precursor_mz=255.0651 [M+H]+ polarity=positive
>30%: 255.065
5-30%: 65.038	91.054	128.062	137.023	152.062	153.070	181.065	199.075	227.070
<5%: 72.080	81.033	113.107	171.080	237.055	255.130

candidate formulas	C7H11F5O4 (+0.3 ppm), C15H10O4 (-0.3 ppm), C10H13F3O2S (-4.0 ppm); 16 CHNOPSFCl formulas within 5 ppm
formula	C15H10O4
neutral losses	H2O (water) to 237.055; CO (carbon monoxide) to 227.070
class	Isoflav-2-enes
np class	Shikimates and Phenylpropanoids / Isoflavonoids / Isoflavones
smiles	O=c1c(-c2ccc(O)cc2)coc2cc(O)ccc12
name	daidzein
instrument	Orbitrap ID-X
collision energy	NCE 20/45/60 merged
